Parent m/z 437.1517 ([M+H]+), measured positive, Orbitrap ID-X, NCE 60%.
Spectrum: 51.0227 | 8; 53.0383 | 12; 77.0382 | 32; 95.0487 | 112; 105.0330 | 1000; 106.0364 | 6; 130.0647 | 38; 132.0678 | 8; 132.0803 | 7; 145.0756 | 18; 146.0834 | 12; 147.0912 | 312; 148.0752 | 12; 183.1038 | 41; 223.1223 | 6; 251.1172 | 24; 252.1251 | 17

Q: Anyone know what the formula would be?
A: C24H24N2O4S
Q: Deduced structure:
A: O=C(c1ccccc1)N1CCCc2cc(NS(=O)(=O)CCOc3ccccc3)ccc21
